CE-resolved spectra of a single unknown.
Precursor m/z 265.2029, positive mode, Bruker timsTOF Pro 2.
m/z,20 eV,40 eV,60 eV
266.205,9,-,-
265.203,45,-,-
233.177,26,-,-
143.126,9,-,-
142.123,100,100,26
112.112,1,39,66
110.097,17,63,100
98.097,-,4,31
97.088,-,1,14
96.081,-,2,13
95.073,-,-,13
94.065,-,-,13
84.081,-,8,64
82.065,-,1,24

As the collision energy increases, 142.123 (C8H16NO+) gives way to 110.097 (C7H12N+) as the dominant ion.
ADDUCT	[M+H]+
FRAGMENTS	233.177 C13H21N4+; 142.123 C8H16NO+; 112.112 C7H14N+; 110.097 C7H12N+; 98.097 C6H12N+; 97.088 C6H11N+; 96.081 C6H10N+; 95.073 C6H9N+
FORMULA	C14H24N4O
SMILES	COC1(C)CCCN(Cc2nnc3n2CCCC3)C1
